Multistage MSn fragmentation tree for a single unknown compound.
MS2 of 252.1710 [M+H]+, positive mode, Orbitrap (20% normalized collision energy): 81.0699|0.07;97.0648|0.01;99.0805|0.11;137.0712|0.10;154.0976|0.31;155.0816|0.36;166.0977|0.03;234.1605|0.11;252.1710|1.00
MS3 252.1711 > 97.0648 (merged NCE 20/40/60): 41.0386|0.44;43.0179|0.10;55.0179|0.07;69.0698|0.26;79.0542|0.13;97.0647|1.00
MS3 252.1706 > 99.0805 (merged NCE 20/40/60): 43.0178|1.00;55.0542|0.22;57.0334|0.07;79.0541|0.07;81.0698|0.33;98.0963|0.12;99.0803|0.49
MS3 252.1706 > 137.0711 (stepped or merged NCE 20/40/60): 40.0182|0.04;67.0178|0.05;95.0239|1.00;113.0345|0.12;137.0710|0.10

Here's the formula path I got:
C13H22N3O2+ -(C7H13N3O)-> C6H9O+
C13H22N3O2+ -(C7H11N3O)-> C6H11O+
C13H22N3O2+ -(C6H13NO)-> C7H9N2O+
Question: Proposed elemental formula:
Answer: C13H21N3O2
Question: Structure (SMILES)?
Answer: n1(C(C)C)ccc(C(=O)NCC2CCCCO2)n1
